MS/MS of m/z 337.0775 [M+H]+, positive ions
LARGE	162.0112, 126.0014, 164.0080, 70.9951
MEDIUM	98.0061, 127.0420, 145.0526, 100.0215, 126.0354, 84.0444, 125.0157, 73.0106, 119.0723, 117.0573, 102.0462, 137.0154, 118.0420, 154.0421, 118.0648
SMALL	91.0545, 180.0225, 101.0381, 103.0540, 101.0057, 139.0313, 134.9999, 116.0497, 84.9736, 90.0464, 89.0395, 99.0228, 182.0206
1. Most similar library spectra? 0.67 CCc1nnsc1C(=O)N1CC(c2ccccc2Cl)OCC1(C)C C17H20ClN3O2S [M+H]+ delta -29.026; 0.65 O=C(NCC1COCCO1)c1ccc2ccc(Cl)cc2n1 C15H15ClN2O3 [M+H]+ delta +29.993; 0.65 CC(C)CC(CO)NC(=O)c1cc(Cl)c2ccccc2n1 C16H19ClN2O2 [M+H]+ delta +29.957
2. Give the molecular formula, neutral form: C16H17ClN2O2S
3. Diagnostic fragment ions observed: 125.0157 = chlorobenzyl
4. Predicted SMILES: Cc1ncsc1C(=O)N1CC(c2cccc(Cl)c2)OCC1C
5. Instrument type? Bruker timsTOF Pro 2
6. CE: 60 eV
7. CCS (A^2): 170.9
